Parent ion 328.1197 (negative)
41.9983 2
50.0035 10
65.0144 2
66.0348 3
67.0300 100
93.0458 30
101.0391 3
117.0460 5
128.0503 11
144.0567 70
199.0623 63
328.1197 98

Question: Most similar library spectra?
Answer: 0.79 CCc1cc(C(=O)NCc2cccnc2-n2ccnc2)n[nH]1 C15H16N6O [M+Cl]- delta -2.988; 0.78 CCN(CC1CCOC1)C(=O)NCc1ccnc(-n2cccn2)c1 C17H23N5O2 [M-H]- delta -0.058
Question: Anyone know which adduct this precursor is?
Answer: [M-H]-
Question: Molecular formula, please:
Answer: C19H15N5O
Question: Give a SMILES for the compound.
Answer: O=C(NCc1ccnc(-n2ccnc2)c1)c1cncc2ccccc12
Question: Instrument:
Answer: Orbitrap ID-X, MSn scans merged into one pseudo-MS2
Question: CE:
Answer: stepped or merged NCE 20/30/40/60
